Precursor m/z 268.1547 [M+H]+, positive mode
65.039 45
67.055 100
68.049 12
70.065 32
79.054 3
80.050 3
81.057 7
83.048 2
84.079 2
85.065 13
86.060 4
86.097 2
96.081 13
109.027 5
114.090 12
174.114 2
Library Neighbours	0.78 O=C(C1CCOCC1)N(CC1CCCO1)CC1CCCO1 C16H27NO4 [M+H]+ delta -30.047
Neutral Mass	267.1471
Formula	C14H21NO4
Precursor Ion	C14H22NO4+
Smiles	O=C(O)CCN(CC1CCCO1)C(=O)C1CC=CC1
Instrument	Bruker timsTOF Pro 2
Collision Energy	60 eV
Ccs	159.5
